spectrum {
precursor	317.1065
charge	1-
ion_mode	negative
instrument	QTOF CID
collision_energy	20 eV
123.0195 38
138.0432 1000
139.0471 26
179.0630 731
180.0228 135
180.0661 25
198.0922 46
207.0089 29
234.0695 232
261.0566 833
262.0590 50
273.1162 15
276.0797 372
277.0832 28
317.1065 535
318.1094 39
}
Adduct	[M-H]-
Neutral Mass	318.1135
Precursor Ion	C17H18ClN2O2-
Formula	C17H19ClN2O2
Rdbe	9
Smiles	Cc1noc(C)c1NC(=O)C1(c2cccc(Cl)c2)CCCC1
Name	1-(3-chlorophenyl)-N-(3,5-dimethyl-1,2-oxazol-4-yl)cyclopentane-1-carboxamide
